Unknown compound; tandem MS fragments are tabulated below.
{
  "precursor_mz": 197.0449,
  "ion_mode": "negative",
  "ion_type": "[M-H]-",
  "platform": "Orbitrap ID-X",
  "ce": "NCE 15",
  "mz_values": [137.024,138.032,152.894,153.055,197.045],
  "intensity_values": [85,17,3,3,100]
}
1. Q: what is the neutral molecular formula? C9H10O5
2. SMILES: O(C)c1cc(C(O)C(=O)O)ccc1O
3. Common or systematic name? Vanillylmandelic acid
